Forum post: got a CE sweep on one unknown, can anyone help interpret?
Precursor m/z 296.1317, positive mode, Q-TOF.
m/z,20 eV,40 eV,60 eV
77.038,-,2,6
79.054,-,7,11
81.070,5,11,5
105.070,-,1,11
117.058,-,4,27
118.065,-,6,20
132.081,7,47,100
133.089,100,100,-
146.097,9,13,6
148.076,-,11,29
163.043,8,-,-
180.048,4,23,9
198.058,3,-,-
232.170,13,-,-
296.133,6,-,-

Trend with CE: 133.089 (C9H11N+) dominant early, 132.081 (C9H10N+) dominant late.
Adduct	[M+H]+
Fragments	180.048 C9H10NOS+; 133.089 C9H11N+; 132.081 C9H10N+; 118.065 C8H8N+; 117.058 C8H7N+; 105.070 C8H9+; 81.070 C6H9+; 79.054 C6H7+
Formula	C15H21NO3S
Smiles	Cc1cccc2c1N(S(=O)(=O)CCC1CCCO1)CC2
